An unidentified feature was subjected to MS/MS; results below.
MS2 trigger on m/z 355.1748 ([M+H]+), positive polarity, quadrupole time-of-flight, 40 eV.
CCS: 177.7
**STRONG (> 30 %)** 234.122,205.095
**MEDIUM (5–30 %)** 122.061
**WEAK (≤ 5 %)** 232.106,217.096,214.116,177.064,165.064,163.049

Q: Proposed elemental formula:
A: C17H21F3N4O
Q: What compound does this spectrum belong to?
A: 1-(3,5-dimethyl-1H-pyrrole-2-carbonyl)-3-[1-methyl-4-(trifluoromethyl)-1H-imidazol-2-yl]piperidine
Q: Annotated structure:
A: Cc1cc(C)c(C(=O)N2CCCC(c3nc(C(F)(F)F)cn3C)C2)[nH]1
